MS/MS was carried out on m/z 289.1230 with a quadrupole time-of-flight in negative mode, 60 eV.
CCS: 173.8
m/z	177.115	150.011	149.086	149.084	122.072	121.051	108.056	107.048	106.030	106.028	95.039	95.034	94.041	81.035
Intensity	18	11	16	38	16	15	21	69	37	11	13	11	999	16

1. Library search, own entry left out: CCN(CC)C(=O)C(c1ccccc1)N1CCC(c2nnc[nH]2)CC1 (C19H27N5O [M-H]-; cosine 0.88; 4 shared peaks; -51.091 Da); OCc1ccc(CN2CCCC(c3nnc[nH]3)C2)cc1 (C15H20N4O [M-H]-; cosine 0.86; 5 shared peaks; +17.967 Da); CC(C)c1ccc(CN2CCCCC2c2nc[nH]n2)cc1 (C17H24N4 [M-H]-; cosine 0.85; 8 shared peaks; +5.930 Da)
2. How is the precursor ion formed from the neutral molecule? [M-H]-
3. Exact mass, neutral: 290.1298
4. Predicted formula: C15H19ClN4
5. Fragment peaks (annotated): 149.084 C7H9N4-; 107.048 C5H5N3-; 94.041 C4H4N3-
6. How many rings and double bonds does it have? 8
7. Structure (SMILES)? CC(c1ccc(Cl)cc1)N1CCCC(c2nnc[nH]2)C1
